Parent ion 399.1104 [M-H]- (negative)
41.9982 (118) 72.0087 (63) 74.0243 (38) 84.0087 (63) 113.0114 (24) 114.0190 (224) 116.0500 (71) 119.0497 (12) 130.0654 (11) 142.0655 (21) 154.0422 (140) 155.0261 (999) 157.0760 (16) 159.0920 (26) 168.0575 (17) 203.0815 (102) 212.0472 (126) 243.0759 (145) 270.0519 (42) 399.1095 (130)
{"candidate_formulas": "C11H21FN6O7S (+0.1 ppm), C14H20N6O6S (+2.9 ppm), C21H21ClN2O4 (-3.3 ppm); 92 CHNOPSFCl formulas within 5 ppm", "formula": "C21H21ClN2O4", "fragments": "243.0759 C13H11N2O3-, 155.0261 C8H8ClO-, 114.0190 C4H4NO3-", "class": "Organic acids and derivatives / Carboxylic acids and derivatives", "smiles": "Cc1cc(OCC(=O)NC(Cc2c[nH]c3ccccc23)C(=O)O)cc(C)c1Cl", "instrument": "Orbitrap ID-X, MSn scans merged into one pseudo-MS2", "collision_energy": "NCE 20/30/40/60 merged"}
